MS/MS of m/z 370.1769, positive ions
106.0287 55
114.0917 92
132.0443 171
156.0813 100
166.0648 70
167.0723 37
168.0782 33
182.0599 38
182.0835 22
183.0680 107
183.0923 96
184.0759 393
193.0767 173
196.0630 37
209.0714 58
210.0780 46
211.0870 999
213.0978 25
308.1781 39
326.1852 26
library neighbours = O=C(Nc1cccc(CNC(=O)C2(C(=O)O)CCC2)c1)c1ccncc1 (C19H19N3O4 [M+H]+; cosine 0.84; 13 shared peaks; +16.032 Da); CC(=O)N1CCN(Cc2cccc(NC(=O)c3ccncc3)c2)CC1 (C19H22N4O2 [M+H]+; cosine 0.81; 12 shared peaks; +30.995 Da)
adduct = [M+H]+
formula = C20H23N3O4
smiles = O=C(Nc1cccc(CN2CCC(CO)CC2)c1)c1ccc(C(=O)O)nc1
name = 5-[(3-{[4-(hydroxymethyl)piperidin-1-yl]methyl}phenyl)carbamoyl]pyridine-2-carboxylic acid
instrument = Bruker timsTOF Pro 2
collision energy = 40 eV
ccs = 194.1
